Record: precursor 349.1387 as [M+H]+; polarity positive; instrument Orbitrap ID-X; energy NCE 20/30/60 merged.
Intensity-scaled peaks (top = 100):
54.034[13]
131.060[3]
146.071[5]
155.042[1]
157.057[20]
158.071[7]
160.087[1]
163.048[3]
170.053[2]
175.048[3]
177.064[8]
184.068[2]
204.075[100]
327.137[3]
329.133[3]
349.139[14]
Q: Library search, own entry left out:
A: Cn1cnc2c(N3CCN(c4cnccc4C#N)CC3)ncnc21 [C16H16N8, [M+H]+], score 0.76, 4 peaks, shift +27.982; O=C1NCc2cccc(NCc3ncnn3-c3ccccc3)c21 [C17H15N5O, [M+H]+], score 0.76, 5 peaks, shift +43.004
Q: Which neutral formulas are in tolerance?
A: C12H27Cl2FN4S (-0.9 ppm), C16H15F3N6 (+1.1 ppm), C9H23F2N6O2PS (+1.5 ppm), C8H22F2N8OS2 (-3.4 ppm), C18H24N2OS2 (-4.5 ppm); 41 CHNOPSFCl formulas within 5 ppm
Q: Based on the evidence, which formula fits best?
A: C16H15F3N6
Q: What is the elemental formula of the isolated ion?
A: C16H16F3N6+
Q: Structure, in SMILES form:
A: FC(F)(F)c1cc2n(n1)CCN(Cc1nncn1-c1ccccc1)C2
